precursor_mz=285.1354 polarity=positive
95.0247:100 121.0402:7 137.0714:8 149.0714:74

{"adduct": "[M+H]+", "formula": "C15H16N4O2", "fragments": "149.0714 C8H9N2O+; 137.0714 C7H9N2O+; 121.0402 C6H5N2O+; 95.0247 C4H3N2O+", "rdbe": "10", "smiles": "O=C(c1cnn(C2CCC2)c1)N1CCOc2ncccc21", "instrument": "Bruker timsTOF Pro 2", "collision_energy": "40 eV", "ccs": "171.3"}
